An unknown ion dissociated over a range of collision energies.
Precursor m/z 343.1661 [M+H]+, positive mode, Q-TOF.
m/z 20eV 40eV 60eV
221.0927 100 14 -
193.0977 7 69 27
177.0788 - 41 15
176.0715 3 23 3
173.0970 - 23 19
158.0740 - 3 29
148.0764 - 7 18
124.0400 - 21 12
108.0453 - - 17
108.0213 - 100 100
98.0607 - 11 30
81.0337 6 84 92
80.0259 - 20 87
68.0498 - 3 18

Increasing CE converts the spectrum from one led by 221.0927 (C11H13N2O3+) to one led by 108.0213 (C6H4O2+).
{"formula": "C19H22N2O4", "smiles": "Cc1ccc(OCc2ccc(C(=O)N3CCC(C(N)=O)C3)o2)c(C)c1"}
